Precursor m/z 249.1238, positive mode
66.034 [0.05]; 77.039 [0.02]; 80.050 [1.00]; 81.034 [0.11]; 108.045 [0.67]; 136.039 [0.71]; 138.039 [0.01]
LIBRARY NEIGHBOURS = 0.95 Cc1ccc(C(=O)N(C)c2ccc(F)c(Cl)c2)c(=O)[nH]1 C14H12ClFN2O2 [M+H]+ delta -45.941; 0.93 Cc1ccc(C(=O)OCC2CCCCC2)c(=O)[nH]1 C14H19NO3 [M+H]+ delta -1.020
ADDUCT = [M+H-NH3]+
CANDIDATE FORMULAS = C13H19N3O3 (+1.6 ppm), C8H20ClN7O (+4.9 ppm), C12H24ClNO3 (-5.3 ppm), C7H20N7O2P (+5.5 ppm); 10 CHNOPSFCl formulas within 10 ppm
FORMULA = C13H19N3O3
FRAGMENTS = 136.039 C7H6NO2+; 108.045 C6H6NO+; 81.034 C5H5O+; 80.050 C5H6N+; 66.034 C4H4N+
SMILES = CCCCN(CC(N)=O)C(=O)c1ccc(C)[nH]c1=O
INSTRUMENT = Bruker timsTOF Pro 2
COLLISION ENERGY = 60 eV
CCS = 155.4
